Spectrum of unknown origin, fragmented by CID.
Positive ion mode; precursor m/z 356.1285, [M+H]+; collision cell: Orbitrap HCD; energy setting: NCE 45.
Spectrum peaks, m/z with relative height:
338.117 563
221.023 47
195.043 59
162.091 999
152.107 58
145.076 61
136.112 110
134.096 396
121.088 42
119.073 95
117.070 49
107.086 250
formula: C18H18ClN5O
smiles: Cc1nc(C(C)C)ccc1C(=O)Nc1ccn(-c2ncccc2Cl)n1
